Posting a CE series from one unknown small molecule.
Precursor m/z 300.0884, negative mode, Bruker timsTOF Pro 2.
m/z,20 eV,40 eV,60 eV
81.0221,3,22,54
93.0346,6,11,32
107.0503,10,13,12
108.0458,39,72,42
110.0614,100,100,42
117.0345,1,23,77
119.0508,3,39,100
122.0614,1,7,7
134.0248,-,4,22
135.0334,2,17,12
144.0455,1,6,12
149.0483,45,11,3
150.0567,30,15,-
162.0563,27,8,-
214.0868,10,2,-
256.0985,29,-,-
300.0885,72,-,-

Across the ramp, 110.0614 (C6H8NO-) is the base peak at the low end and 119.0508 (C8H7O-) at the high end.
{"adduct": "[M-H]-", "fragments": "256.0985 C15H14NO3-; 214.0868 C13H12NO2-; 162.0563 C9H8NO2-; 150.0567 C8H8NO2-; 149.0483 C8H7NO2-; 144.0455 C9H6NO-; 135.0334 C7H5NO2-; 134.0248 C7H4NO2-", "formula": "C16H15NO5", "smiles": "c1(CNC(=O)C2Cc3ccccc3O2)cc(C(=O)O)c(C)o1"}
